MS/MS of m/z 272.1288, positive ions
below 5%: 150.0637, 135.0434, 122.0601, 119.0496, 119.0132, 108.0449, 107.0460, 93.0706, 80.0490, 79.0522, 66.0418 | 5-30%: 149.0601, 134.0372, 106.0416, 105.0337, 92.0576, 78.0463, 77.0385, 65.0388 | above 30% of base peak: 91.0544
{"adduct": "[M+H]+", "formula": "C16H17NO3", "fragments": "106.0416 C7H6O+; 105.0337 C7H5O+; 91.0544 C7H7+; 78.0463 C6H6+; 77.0385 C6H5+", "diagnostic_ions": "105.0337 = benzoyl, 77.0385 = phenyl", "smiles": "COc1ccc(NC(=O)c2cccc(C)c2OC)cc1", "name": "2-methoxy-N-(4-methoxyphenyl)-3-methylbenzamide", "instrument": "Bruker timsTOF Pro 2", "collision_energy": "60 eV", "ccs": "161.5"}
